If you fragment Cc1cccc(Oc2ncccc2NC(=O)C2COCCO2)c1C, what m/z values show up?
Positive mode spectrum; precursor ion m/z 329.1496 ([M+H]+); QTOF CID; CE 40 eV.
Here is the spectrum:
big peaks (> 30 %) at m/z 87.0444, 215.1188.
mid-size peaks (5–30 %) at m/z 81.0449, 105.0705, 109.0398, 225.1034, 241.0975.
small peaks (≤ 5 %) at m/z 170.0972, 187.1238, 197.1079, 200.0949, 239.1192.
